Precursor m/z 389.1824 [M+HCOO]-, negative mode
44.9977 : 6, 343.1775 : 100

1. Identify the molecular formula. C18H24N4O3
2. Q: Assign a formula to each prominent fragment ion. 343.1775 C18H23N4O3-
3. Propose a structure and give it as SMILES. Cc1c(C2OCCC2NC(=O)NC(C)c2cccc(O)c2)cnn1C
4. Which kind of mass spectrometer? Orbitrap ID-X
5. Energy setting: NCE 15%
